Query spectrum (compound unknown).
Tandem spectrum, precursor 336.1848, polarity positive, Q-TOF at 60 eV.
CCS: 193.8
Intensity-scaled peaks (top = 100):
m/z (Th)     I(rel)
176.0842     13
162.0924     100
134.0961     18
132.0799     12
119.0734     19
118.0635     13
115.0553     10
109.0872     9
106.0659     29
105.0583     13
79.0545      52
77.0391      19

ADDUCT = [M+H]+
NEUTRAL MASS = 335.1746
PRECURSOR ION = C19H22N5O+
FRAGMENTS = 162.0924 C10H12NO+, 119.0734 C8H9N+, 106.0659 C7H8N+, 79.0545 C6H7+, 77.0391 C6H5+
FORMULA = C19H21N5O
GROUPS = amide, aniline nitrogen, benzene ring
SMILES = CCN(C)c1ccc(C(=O)Nc2ccc(-c3nncn3C)cc2)cc1
NAME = 4-[ethyl(methyl)amino]-N-[4-(4-methyl-4H-1,2,4-triazol-3-yl)phenyl]benzamide
